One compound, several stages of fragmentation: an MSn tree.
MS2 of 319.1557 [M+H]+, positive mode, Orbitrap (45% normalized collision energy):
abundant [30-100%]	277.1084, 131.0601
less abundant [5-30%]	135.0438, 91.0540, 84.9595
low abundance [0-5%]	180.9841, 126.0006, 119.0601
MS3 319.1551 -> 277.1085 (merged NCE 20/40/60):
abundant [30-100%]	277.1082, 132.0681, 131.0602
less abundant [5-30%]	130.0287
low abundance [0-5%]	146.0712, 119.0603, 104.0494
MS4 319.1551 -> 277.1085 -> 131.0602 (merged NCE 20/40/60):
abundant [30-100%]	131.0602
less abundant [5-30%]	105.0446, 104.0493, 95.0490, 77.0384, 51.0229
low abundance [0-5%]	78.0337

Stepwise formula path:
C19H19N4O+ -(C3H6)-> C16H13N4O+ -(C8H6N2O)-> C8H7N2+
- Which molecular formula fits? C19H18N4O
- Name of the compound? 4-CYANO-N-{[1-(PROPAN-2-YL)-1H-1,3-BENZODIAZOL-5-YL]METHYL}BENZAMIDE
- Can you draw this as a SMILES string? CC(C)n1cnc2cc(CNC(=O)c3ccc(C#N)cc3)ccc21
